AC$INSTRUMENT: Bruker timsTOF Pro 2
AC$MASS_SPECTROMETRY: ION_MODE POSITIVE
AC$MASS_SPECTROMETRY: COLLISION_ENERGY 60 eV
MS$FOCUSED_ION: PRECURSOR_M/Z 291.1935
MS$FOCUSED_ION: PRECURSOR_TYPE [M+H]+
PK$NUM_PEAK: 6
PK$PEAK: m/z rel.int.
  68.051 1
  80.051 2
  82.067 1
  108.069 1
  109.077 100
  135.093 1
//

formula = C14H22N6O
smiles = C(c1cc(C)nn1C)N1CC(OC)C(c2cn(C)nn2)C1
name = 4-[(3S,4S)-1-[(1,3-dimethyl-1H-pyrazol-5-yl)methyl]-4-methoxypyrrolidin-3-yl]-1-methyl-1H-1,2,3-triazole
